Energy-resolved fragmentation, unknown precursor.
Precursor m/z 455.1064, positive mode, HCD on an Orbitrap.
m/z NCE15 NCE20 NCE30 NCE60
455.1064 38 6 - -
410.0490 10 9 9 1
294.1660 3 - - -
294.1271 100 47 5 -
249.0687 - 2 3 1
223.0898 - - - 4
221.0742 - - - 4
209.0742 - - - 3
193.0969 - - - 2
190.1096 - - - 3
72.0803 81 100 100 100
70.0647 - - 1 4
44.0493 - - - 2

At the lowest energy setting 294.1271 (C14H20N3O2S+) is the base peak; at the highest, 72.0803 (C4H10N+) is.
Selected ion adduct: [M+H]+. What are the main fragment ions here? 410.0490 C18H18Cl2N3O2S+, 294.1271 C14H20N3O2S+, 72.0803 C4H10N+. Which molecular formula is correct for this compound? C20H24Cl2N4O2S. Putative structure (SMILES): CN(C)CCn1c2c(c(SCC(=O)Nc3ccc(Cl)c(Cl)c3)nc1=O)CCCC2.
